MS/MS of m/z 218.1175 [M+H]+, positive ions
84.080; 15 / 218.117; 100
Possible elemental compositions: C13H15NO2 (-0.3 ppm), C6H15N7S (-3.4 ppm), C8H16ClN5 (+3.7 ppm). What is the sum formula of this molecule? C13H15NO2. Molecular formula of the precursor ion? C13H16NO2+. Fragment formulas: 84.080 C5H10N+. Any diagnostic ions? 84.080 = tetrahydropyridinium (piperidine type). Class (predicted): Organoheterocyclic compounds > Indolizidines. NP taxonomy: Alkaloids / Lysine alkaloids / Quinolizidine alkaloids. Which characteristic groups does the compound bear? lactone, tertiary amine, piperidine, pyrrolidine. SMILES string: O=C1C=C2C=CC3CC2(O1)C1CCCCN31. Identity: Securinine. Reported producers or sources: Flueggea suffruticosa, Flueggea virosa, Margaritaria indica and others. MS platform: Orbitrap ID-X. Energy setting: NCE 20%.
